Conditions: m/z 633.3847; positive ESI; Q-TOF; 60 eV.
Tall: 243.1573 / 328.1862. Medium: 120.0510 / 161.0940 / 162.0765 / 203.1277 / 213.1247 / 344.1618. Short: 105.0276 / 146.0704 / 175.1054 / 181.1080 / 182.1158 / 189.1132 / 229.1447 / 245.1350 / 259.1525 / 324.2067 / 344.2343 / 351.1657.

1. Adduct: [2M+Na]+
2. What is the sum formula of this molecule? C14H23N7O
3. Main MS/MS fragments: 328.1862 C14H23N7NaO+, 259.1525 C12H20N4NaO+, 243.1573 C12H20N4Na+, 203.1277 C9H16N4Na+, 189.1132 C10H13N4+, 181.1080 C8H13N4O+, 146.0704 C8H8N3+
4. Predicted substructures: alcohol, tertiary amine, pyrrolidine
5. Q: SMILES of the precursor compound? CC(C)Cn1ncnc1CN1CCC(O)(Cn2ccnn2)C1
